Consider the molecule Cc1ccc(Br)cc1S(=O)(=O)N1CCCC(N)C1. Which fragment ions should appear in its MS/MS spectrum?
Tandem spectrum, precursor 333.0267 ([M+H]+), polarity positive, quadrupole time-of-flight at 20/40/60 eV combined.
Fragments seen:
[89.040,12]
[90.047,20]
[168.965,100]
[196.971,5]
[232.927,19]
[261.953,27]
[316.001,83]
[333.027,28]
Collision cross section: 169.3
